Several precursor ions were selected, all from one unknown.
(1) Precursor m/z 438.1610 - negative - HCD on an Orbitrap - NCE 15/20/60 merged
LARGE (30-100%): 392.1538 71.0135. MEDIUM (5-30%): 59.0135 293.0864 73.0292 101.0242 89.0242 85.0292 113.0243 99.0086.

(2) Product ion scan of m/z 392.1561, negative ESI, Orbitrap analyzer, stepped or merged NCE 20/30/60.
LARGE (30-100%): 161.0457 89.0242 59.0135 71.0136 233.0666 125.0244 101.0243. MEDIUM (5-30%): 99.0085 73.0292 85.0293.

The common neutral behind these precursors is 393.1628 from 438.1610 as [M+HCOO]-, 393.1634 from 392.1561 as [M-H]-.
FORMULA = C16H27NO10
FRAGMENTS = from the [M+HCOO]- precursor, 293.0864 C11H17O9-, 101.0242 C4H5O3-, 73.0292 C3H5O2-, 71.0135 C3H3O2-, 59.0135 C2H3O2-
SMILES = CC(C)C(C#N)OC1OC(COC2OCC(O)(CO)C2O)C(O)C(O)C1O
